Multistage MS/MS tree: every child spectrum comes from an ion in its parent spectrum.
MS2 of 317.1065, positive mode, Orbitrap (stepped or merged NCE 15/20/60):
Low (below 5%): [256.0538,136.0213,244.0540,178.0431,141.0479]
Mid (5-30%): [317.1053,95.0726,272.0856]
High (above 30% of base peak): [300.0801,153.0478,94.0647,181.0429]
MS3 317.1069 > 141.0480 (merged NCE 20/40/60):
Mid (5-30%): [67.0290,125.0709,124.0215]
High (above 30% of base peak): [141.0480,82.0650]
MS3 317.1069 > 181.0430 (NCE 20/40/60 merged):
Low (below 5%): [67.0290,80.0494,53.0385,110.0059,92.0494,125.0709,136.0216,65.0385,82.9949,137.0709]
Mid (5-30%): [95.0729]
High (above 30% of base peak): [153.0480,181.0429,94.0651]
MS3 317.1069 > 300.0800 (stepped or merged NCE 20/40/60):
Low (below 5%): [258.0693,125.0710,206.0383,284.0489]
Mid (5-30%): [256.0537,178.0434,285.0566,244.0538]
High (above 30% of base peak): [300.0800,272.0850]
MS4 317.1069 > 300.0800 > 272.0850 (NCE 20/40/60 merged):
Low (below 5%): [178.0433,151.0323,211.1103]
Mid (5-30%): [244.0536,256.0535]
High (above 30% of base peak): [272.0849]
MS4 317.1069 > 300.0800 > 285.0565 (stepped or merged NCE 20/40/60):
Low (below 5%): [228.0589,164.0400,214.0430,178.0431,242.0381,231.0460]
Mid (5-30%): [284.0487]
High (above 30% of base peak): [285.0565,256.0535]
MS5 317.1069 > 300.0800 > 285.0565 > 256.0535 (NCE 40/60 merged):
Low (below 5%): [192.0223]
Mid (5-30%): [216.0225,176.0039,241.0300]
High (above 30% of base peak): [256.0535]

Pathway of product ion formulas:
C15H17N4O2S+ -(C9H8N2O2)-> C6H9N2S+
C15H17N4O2S+ -(C7H8N2O)-> C8H9N2OS+
C15H17N4O2S+ -(H3N)-> C15H14N3O2S+ -(CO)-> C14H14N3OS+
C15H17N4O2S+ -(H3N)-> C15H14N3O2S+ -(CH3)-> C14H11N3O2S+ -(CHO)-> C13H10N3OS+
Question: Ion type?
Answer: [M+H]+
Question: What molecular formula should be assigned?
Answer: C15H16N4O2S
Question: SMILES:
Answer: Cc1cc(C)nc(SCC(=O)Nc2oc(C)c(C)c2C#N)n1
Question: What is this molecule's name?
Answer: N-(3-cyano-4,5-dimethyl-2-furyl)-2-[(4,6-dimethyl-2-pyrimidinyl)sulfanyl]acetamide
